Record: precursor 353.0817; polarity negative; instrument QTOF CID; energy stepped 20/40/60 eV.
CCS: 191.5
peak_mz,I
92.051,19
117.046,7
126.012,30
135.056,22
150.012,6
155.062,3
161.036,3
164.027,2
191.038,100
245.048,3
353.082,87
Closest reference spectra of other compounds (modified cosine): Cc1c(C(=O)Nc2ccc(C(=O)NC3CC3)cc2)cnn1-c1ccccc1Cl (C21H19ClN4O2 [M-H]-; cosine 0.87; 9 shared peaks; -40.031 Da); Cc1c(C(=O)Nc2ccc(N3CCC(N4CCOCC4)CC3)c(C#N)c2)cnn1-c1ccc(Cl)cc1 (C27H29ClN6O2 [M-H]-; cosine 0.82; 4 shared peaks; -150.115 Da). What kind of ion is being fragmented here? [M-H]-. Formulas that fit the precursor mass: C18H15ClN4O2 (+1.8 ppm), C14H8F2N10 (-3.3 ppm), C10H19ClN6O4S (+3.6 ppm), C10H19ClF4N4OS (-4.1 ppm); 128 CHNOPSFCl formulas within 10 ppm. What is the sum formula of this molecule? C18H15ClN4O2. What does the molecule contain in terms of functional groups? amide, benzene ring, pyrazole, aryl chloride. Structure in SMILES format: Cc1c(C(=O)Nc2ccc(C(N)=O)cc2)cnn1-c1cccc(Cl)c1. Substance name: N-(4-carbamoylphenyl)-1-(3-chlorophenyl)-5-methyl-1H-pyrazole-4-carboxamide.
